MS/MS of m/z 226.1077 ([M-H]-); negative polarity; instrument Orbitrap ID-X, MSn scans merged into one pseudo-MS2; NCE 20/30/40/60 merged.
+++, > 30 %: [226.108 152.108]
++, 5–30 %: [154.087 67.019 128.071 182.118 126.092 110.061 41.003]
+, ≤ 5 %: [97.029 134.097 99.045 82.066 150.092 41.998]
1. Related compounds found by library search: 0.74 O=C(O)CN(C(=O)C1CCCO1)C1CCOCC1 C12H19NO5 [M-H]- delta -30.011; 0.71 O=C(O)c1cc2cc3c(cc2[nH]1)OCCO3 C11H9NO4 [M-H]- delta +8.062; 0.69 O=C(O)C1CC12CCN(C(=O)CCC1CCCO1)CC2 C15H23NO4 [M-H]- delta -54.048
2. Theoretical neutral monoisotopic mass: 227.1158
3. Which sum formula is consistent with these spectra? C11H17NO4
4. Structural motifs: carboxylic acid; amide; piperidine
5. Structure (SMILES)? O=C(O)C1CCCCN1C(=O)C1CCCO1
